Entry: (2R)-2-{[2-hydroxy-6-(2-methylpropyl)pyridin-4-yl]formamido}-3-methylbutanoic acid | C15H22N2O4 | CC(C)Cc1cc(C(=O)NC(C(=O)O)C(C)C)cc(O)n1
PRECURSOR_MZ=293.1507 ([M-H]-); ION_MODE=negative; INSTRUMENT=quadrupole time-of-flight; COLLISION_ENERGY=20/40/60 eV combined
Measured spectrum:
122.0972; 315 / 150.0922; 669 / 221.1666; 82 / 249.1613; 999 / 293.1514; 314
CCS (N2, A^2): 180.3
